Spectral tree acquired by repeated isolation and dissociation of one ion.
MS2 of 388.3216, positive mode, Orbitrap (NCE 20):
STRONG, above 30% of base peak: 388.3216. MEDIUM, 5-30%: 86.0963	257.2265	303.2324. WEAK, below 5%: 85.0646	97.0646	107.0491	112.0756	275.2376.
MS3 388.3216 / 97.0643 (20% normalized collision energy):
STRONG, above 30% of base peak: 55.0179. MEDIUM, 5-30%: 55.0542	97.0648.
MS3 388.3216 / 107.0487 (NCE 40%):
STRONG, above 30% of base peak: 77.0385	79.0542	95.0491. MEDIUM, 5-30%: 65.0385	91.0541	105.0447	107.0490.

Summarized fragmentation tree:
C25H42NO2+, minus C19H33NO gives C6H9O+
C25H42NO2+, minus C18H35NO gives C7H7O+
- Ion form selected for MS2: [M+H-H2O]+
- Composition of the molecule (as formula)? C25H43NO3
- Structure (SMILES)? CCCCCC=CC(CCCCCCCC=CC=CC(=O)N1CCCCC1)OO
